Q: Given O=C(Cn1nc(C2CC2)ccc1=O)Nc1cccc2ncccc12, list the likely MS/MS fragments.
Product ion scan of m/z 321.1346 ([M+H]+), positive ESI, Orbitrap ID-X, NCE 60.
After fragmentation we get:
strong (>30%): 145.0757 [C9H9N2+] 149.0707 [C8H9N2O+] 171.0553 [C10H7N2O+]
medium (5-30%): 121.0519 157.0758 [C10H9N2+] 185.0709 [C11H9N2O+]
weak (<5%): 91.0538 92.0491 93.0570 94.0648 120.0439 [C7H6NO+] 122.0596
